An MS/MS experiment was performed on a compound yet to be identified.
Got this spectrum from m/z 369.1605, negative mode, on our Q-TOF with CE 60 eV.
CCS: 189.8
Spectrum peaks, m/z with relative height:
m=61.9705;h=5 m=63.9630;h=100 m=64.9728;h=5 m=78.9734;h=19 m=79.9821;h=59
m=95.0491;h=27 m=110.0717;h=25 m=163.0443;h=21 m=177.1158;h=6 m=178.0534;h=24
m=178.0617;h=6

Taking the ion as [M-H]-, the neutral mass is 369.1605 + 1.0073 = 370.1678 Da.
71 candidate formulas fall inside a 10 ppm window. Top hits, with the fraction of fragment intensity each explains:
C16H26N4O4S +0.8 ppm, 98%
C13H27FN4O5S -2.3 ppm, 98%
C11H27ClN8O2S +3.1 ppm, 91%
Tied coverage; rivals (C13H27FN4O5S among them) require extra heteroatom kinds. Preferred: C16H26N4O4S, +0.8 ppm, RDBE 6.
So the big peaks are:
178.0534 C6H12NO3S-, loss of C10H13N3O
177.1158 C9H13N4-, loss of C7H12O4S
163.0443 C6H11O3S-, loss of C10H14N4O
110.0717 C5H8N3-, loss of C11H17NO4S
79.9821 H2NO2S-, loss of C16H23N3O2
78.9734 HNO2S-, loss of C16H24N3O2
63.9630 O2S-, loss of C16H25N4O2
61.9705 NOS-, loss of C16H25N3O3
What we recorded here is N-[1-(1,3-dimethyl-1H-pyrazol-5-yl)-2-oxopiperidin-3-yl]-1-(oxan-4-yl)methanesulfonamide, with formula C16H26N4O4S and SMILES Cc1cc(N2CCCC(NS(=O)(=O)CC3CCOCC3)C2=O)n(C)n1.
